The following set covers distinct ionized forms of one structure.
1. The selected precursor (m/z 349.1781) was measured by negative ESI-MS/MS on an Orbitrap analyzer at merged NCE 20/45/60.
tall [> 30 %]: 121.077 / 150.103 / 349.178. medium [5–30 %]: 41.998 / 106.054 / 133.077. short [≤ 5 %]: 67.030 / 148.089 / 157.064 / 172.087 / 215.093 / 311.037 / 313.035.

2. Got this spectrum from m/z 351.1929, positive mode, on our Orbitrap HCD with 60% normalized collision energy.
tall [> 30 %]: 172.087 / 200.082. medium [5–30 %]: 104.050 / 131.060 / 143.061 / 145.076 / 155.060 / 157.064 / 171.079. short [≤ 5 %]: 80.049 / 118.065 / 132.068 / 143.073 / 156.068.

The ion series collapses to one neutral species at 350.1854 from 349.1781 as [M-H]-; 350.1856 from 351.1929 as [M+H]+.
Elemental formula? C19H22N6O. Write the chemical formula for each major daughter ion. from the [M-H]- precursor, 150.103 C8H12N3-, 133.077 C8H9N2-, 121.077 C7H9N2-, 106.054 C6H6N2-, 41.998 CNO-. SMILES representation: C1CC(c2ncc[nH]2)CCN1C(=O)c1ccc(Nc2ccn(C)n2)cc1.
